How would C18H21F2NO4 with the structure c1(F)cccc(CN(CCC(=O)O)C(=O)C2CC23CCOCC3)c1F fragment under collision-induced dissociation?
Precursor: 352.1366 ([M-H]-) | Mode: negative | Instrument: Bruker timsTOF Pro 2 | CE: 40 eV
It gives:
strong (>30%): 120.0258 113.0218
medium (5-30%): 213.0717 183.0811 162.0368 149.0291 100.0202 93.0150
weak (<5%): 260.1092 244.0913 243.0817 230.0971
